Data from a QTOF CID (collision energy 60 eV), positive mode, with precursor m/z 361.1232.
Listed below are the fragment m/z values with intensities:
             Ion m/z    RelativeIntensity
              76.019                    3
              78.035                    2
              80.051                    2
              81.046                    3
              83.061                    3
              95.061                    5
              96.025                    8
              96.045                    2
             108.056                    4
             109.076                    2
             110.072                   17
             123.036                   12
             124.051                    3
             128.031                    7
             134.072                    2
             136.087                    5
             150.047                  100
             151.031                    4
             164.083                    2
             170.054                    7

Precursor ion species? [M+H]+. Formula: C16H14F2N6O2. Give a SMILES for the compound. Cn1cc(N2CC(c3nc(-c4ccc(C(F)F)nc4)no3)CC2=O)cn1.
